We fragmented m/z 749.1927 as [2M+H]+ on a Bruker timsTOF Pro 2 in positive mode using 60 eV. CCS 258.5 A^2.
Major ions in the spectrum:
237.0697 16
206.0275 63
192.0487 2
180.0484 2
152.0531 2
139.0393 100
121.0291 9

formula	C18H18N2O5S
precursor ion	C36H37N4O10S2+
fragments	206.0275 C10H8NO2S+; 139.0393 C7H7O3+; 121.0291 C7H5O2+
smiles	Cc1oc(CN(C)C(=O)c2ccc3c(c2)NC(=O)C(C)S3)cc1C(=O)O
